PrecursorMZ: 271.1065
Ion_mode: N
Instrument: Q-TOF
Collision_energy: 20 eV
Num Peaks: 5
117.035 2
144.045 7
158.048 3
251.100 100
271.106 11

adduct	[M-H]-
formula	C13H15F3N2O
neutral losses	FH (hydrogen fluoride) to 251.100
smiles	O=C(NC(c1ccccc1)C(F)F)N1CC(CF)C1
